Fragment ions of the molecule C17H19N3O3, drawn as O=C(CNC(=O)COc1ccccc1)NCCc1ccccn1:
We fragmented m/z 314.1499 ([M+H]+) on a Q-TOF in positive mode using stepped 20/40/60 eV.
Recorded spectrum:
314.150 70
296.140 6
191.082 6
164.071 5
135.093 3
133.077 3
123.092 29
107.050 10
106.066 100
94.066 7
79.055 3
78.034 6
77.039 9
